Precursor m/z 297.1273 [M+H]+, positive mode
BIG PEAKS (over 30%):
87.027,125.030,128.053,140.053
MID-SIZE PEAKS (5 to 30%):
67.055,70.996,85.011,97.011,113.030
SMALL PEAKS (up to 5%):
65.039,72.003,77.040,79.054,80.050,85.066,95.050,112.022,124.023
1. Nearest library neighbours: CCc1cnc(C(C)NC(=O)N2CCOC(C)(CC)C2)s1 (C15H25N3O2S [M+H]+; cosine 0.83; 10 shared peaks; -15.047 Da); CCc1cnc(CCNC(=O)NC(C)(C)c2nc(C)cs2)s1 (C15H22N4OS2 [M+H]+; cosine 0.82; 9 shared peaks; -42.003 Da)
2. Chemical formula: C14H20N2O3S
3. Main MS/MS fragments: 140.053 C7H10NS+; 128.053 C6H10NS+; 125.030 C6H7NS+; 124.023 C6H6NS+; 113.030 C5H7NS+; 97.011 C5H5S+; 67.055 C5H7+; 65.039 C5H5+
4. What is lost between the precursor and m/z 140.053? C7H11NO3
5. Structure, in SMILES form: CCc1cnc(CCNC(=O)C2CCC(C(=O)O)C2)s1
6. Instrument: Bruker timsTOF Pro 2
7. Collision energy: 60 eV
